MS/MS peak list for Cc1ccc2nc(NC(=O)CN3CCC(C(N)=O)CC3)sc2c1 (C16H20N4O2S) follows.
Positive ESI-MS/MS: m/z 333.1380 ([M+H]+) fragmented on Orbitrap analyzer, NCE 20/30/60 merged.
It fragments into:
MINOR (≤ 5 %):
124.0754 [C7H10NO+] 165.0479 [C8H9N2S+] 169.0969 [C8H13N2O2+] 316.1118 [C16H18N3O2S+]
MODERATE (5–30 %):
96.0803 [C6H10N+] 98.0596 [C5H8NO+] 112.0753 [C6H10NO+] 288.1169 [C15H18N3OS+]
MAJOR (> 30 %):
141.1019 [C7H13N2O+] 333.1384 [C16H21N4O2S+]
